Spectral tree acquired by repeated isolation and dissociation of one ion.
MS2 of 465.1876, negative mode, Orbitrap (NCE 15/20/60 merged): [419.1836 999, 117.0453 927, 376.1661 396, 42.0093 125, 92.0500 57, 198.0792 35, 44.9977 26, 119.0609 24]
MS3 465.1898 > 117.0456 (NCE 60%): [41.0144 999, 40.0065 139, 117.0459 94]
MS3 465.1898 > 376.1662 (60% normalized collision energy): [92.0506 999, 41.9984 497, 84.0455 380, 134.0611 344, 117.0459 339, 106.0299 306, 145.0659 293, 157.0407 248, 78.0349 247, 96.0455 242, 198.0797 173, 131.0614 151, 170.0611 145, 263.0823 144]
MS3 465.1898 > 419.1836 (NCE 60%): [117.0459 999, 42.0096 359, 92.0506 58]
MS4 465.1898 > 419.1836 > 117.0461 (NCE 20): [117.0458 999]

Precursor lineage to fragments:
C23H25N6O5- -(C16H20N4O5)-> C7H5N2-
C23H25N6O5- -(CH2O2)-> C22H23N6O3- -(C15H18N4O3)-> C7H5N2-
1. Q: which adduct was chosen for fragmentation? [M+HCOO]-
2. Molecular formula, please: C22H24N6O3
3. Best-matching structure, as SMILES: c1ccccc1-n1nnnc1CNC(=O)C1CCC(=O)N(C)C1c1ccc(OC)cc1
